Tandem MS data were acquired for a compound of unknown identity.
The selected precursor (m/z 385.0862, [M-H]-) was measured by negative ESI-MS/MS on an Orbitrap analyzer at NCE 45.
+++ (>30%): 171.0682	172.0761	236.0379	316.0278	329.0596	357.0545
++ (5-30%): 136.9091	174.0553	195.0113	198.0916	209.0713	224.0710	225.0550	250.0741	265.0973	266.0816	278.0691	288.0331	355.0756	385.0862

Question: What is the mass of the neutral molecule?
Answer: 386.0936
Question: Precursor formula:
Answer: C19H17N2O5S-
Question: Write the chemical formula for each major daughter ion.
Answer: 357.0545 C17H13N2O5S-, 329.0596 C16H13N2O4S-, 172.0761 C11H10NO-
Question: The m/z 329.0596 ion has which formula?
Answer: C16H13N2O4S-
Question: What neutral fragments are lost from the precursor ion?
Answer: C2H4 (ethylene) to 357.0545
Question: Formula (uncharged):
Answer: C19H18N2O5S
Question: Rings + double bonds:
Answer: 12
Question: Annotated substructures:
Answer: aniline nitrogen; sulfonamide; benzene ring
Question: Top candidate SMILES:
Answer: Cc1noc(C)c1-c1ccc(S(=O)(=O)Nc2ccc3c(c2)OCCO3)cc1
Question: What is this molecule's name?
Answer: N-(2,3-DIHYDRO-1,4-BENZODIOXIN-6-YL)-4-(3,5-DIMETHYL-1,2-OXAZOL-4-YL)BENZENE-1-SULFONAMIDE
